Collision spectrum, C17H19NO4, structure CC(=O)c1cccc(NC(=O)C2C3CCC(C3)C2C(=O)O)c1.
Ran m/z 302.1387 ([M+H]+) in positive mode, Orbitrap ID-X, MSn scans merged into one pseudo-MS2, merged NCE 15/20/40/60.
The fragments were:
Strong, above 30% of base peak: 136.0756 [C8H10NO+]	148.0755 [C9H10NO+]	190.0862 [C11H12NO2+]	284.1283 [C17H18NO3+] | Medium, 5-30%: 43.0178 [C2H3O+]	55.0178 [C3H3O+]	67.0540 [C5H7+]	94.0650 [C6H8N+]	167.0703 [C9H11O3+]
